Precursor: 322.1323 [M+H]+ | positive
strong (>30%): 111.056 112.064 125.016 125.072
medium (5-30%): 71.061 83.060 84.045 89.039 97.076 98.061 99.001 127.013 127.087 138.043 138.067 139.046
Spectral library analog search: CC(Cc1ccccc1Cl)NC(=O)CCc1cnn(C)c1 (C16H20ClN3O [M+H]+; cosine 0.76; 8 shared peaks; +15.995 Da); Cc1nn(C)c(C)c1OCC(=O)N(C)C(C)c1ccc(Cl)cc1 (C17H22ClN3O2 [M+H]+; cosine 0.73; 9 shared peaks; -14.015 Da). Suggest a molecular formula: C16H20ClN3O2. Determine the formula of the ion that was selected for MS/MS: C16H21ClN3O2+. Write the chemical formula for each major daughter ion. 138.067 C6H8N3O+; 127.087 C6H11N2O+; 125.072 C6H9N2O+; 125.016 C7H6Cl+; 112.064 C5H8N2O+; 111.056 C5H7N2O+; 89.039 C7H5+; 84.045 C4H6NO+. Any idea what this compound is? N-[1-(2-chlorophenyl)propan-2-yl]-5-methoxy-1,3-dimethyl-1H-pyrazole-4-carboxamide. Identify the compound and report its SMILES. COc1c(C(=O)NC(C)Cc2ccccc2Cl)c(C)nn1C. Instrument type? Bruker timsTOF Pro 2. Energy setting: 60 eV. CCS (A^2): 172.5.
